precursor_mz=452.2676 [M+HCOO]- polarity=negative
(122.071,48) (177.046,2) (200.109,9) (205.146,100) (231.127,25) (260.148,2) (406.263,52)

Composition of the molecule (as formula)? C24H33N5O
Determine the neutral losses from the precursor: CH2O2 (formic acid from the adduct) to 406.263
Translate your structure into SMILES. c12ccccc1CCCC2(C)CNC(=O)NC1CCN(c2cc(C)nc(C)n2)CC1
Instrument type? Bruker timsTOF Pro 2
CE: 40 eV
CCS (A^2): 225.7
